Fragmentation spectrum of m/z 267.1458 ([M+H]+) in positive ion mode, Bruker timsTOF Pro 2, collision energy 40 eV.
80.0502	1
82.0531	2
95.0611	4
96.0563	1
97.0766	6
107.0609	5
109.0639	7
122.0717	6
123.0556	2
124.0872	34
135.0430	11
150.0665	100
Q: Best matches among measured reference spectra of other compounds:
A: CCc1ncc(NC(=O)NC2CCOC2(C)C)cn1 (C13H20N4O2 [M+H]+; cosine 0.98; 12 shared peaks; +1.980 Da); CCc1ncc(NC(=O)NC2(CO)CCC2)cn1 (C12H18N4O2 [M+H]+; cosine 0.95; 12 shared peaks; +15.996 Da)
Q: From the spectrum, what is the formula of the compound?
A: C12H18N4O3
Q: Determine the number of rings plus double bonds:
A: 6
Q: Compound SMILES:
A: CCc1ncc(NC(=O)NC2(CO)CCOC2)cn1
